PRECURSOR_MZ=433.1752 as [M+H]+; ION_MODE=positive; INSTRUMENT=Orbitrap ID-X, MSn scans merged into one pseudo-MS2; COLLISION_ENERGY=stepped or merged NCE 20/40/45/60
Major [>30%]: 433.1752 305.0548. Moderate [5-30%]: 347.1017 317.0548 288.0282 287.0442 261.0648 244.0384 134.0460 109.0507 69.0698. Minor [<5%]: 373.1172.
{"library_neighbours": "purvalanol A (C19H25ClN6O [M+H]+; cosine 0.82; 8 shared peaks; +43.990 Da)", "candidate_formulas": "C20H25ClN6O3 (+0.6 ppm), C25H30ClFOS (-2.5 ppm), C25H27ClF2O2 (+2.7 ppm); 91 CHNOPSFCl formulas within 5 ppm", "formula": "C20H25ClN6O3", "precursor_ion": "C20H26ClN6O3+", "smiles": "CC(C)C(CO)Nc1nc(Nc2ccc(C(=O)O)c(Cl)c2)c2ncn(C(C)C)c2n1", "name": "Purvalanol B"}
